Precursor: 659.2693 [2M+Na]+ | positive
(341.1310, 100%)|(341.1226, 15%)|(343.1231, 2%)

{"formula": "C17H22N2O2S", "precursor_ion": "C34H44N4NaO4S2+", "instrument": "Bruker timsTOF Pro 2", "collision_energy": "20 eV", "ccs": "249.8"}
